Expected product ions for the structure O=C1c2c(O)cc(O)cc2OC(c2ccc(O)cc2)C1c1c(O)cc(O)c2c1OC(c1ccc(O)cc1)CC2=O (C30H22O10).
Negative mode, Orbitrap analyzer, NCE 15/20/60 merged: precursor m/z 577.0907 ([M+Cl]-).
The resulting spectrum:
57.0342 248
65.0028 142
83.0135 126
107.0134 178
119.0499 642
125.0241 999
151.0035 598
223.0391 128
267.0286 259
268.0364 85
269.0445 185
295.0232 751
296.0310 143
303.0491 65
415.0800 428
541.1117 481
